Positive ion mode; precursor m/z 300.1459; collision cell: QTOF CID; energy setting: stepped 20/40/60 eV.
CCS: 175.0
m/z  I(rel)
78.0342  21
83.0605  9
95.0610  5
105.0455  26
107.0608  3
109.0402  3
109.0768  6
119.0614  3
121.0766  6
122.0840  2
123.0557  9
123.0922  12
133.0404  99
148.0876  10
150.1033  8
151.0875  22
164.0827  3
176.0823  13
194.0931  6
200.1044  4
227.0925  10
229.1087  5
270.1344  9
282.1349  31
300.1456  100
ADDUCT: [M+H]+
FORMULA: C15H17N5O2
FRAGMENTS: 282.1349 C15H16N5O+, 133.0404 C7H5N2O+, 105.0455 C6H5N2+
SMILES: Cn1cc(C#N)cc1C(=O)NC1CCOC1c1nccn1C
NAME: 4-cyano-1-methyl-N-[(2S,3S)-2-(1-methyl-1H-imidazol-2-yl)oxolan-3-yl]-1H-pyrrole-2-carboxamide
